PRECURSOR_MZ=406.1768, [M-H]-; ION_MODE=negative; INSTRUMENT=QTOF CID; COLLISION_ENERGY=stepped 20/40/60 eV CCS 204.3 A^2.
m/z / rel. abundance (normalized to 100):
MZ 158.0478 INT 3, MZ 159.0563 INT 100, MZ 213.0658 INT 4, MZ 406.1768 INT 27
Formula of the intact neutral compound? C23H25N3O4. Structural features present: amide; benzene ring; pyrimidine. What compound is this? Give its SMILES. CCOc1cc2c(cc1NC(=O)CCn1cnc3c(C)cccc3c1=O)OC(C)C2. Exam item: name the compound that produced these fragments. N-(5-ethoxy-2-methyl-2,3-dihydro-1-benzofuran-6-yl)-3-(8-methyl-4-oxo-3,4-dihydroquinazolin-3-yl)propanamide.
